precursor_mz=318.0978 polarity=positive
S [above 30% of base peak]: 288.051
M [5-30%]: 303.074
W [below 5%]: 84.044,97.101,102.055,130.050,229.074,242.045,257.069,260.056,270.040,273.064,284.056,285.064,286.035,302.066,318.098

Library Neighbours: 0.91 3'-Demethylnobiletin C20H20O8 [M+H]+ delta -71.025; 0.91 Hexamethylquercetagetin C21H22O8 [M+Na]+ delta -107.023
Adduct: [M+H]+
Neutral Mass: 317.0899
Candidate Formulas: C10H21Cl2N3O4 (-1.2 ppm), C13H16FNO7 (-1.8 ppm), C16H15NO6 (+1.8 ppm); 24 CHNOPSFCl formulas within 5 ppm
Formula: C16H15NO6
Fragments: 303.074 C15H13NO6+, 288.051 C14H10NO6+, 273.064 C14H11NO5+, 260.056 C13H10NO5+
Np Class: Alkaloids > Anthranilic acid alkaloids
Smiles: c1(O)ccc2c(=O)c3c(O)cc(O)c(OC)c3n(C)c2c1OC
Name: buxifoliadine-H
Main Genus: Atalantia
Instrument: Orbitrap ID-X
Collision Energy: 45% (normalized)
